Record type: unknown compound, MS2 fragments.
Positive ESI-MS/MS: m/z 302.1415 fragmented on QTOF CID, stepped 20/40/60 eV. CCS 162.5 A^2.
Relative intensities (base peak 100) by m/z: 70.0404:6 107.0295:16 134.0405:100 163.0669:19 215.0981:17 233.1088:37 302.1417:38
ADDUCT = [M+H]+
FORMULA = C15H16FN5O
SMILES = N#Cc1ccc(F)c(CN2CCC(O)(Cn3ccnn3)C2)c1
